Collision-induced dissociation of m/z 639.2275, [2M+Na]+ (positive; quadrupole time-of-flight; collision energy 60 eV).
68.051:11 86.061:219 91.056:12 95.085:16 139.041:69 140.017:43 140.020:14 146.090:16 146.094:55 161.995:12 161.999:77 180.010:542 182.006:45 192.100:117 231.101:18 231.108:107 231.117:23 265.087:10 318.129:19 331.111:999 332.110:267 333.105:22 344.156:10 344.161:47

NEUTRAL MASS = 308.1195
FORMULA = C15H20N2O3S
PRECURSOR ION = C30H40N4NaO6S2+
FRAGMENTS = 192.100 C9H15NNaO2+; 161.999 C6H5NNaOS+; 146.094 C8H13NNa+; 140.017 C6H6NOS+; 86.061 C4H8NO+
RDBE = 7
GROUPS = carboxylic acid; amide; pyrrolidine; thiazole
SMILES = C1(C(=O)O)CC2CCCCC2N1C(=O)CCc1cscn1
NAME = 1-[3-(1,3-thiazol-4-yl)propanoyl]-octahydro-1H-indole-2-carboxylic acid
